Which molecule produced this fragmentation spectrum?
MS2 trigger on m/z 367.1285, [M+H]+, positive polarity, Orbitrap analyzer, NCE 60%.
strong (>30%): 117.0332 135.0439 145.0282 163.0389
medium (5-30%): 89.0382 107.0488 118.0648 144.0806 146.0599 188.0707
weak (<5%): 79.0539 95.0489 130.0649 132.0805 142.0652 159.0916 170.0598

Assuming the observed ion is [M+H]+, M is 367.1285 - 1.0073 = 366.1212 Da.
Q: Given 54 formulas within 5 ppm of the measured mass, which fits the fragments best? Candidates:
C20H18N2O5 -1.0 ppm, 100%
C15H19ClN6O3 +1.4 ppm, 100%
C14H19N6O4P +1.9 ppm, 100%
Coverage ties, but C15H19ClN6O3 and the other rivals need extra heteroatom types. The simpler C20H18N2O5 is right (-1.0 ppm; RDBE 13).
Proposed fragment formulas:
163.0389 C9H7O3+, loss of C11H12N2O2; caffeoyl acylium
146.0599 C9H8NO+, loss of C11H11NO4
145.0282 C9H5O2+, loss of C11H14N2O3
135.0439 C8H7O2+, loss of C12H12N2O3
117.0332 C8H5O+, loss of C12H14N2O4
107.0488 C7H7O+, loss of C13H12N2O4
89.0382 C7H5+, loss of C13H14N2O5
Fragment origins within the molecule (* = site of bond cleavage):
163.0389 *C(=O)C=Cc1ccc(O)c(O)c1
135.0439 *C=Cc1ccc(O)c(O)c1
Answer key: N-Caffeoyltryptophan (C20H18N2O5); SMILES O=C(C=Cc1ccc(O)c(O)c1)NC(Cc1c[nH]c2ccccc12)C(=O)O
Predicted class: Organic acids and derivatives > Carboxylic acids and derivatives
